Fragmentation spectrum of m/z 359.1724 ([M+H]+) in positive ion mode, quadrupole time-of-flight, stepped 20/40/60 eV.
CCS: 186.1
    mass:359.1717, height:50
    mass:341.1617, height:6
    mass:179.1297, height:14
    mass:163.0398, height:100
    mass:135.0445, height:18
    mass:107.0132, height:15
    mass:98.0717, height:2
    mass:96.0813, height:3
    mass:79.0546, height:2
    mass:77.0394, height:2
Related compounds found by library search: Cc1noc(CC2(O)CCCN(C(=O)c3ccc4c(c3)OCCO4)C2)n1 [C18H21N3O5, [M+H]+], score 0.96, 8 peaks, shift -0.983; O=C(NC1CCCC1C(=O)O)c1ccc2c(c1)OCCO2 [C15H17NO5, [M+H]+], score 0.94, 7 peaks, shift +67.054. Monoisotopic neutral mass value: 358.1641. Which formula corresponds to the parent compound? C18H22N4O4. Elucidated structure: Cn1cnnc1CC1(O)CCCN(C(=O)c2ccc3c(c2)OCCO3)C1.
